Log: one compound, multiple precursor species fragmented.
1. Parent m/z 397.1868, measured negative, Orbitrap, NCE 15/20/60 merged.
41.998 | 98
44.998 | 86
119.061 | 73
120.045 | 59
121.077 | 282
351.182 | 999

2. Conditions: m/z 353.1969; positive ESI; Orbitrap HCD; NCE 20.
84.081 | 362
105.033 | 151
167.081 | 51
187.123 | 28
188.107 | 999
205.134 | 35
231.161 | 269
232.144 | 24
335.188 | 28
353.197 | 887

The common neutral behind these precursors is 352.1886 from 397.1868 as [M+HCOO]-, 352.1896 from 353.1969 as [M+H]+.
{"formula": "C20H24N4O2", "fragments": "from the [M+H]+ precursor, 231.161 C13H19N4+, 205.134 C12H17N2O+, 188.107 C12H14NO+, 105.033 C7H5O+, 84.081 C5H10N+", "smiles": "O=C(NC1CCCN(C(=O)c2ccccc2)C1)c1n[nH]c2c1CCCC2"}
